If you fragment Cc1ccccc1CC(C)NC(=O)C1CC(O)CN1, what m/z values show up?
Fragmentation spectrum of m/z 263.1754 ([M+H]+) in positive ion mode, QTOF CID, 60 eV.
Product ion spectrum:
mz,intensity,formula
68.050,13,C4H6N+
77.039,16,C6H5+
79.054,12,C6H7+
86.060,27,C4H8NO+
103.054,11,C8H7+
105.070,100,C8H9+
